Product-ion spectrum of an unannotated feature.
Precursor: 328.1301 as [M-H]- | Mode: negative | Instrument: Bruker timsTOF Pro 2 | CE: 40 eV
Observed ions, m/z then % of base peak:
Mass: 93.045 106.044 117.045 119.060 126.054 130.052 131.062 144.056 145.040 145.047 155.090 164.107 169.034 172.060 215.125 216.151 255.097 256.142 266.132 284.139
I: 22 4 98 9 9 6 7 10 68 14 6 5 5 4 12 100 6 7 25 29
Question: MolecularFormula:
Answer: C17H19N3O4
Question: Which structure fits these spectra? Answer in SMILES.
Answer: C(CC1CCCN(C(=O)c2cnc3ccccn3c2=O)C1)C(=O)O
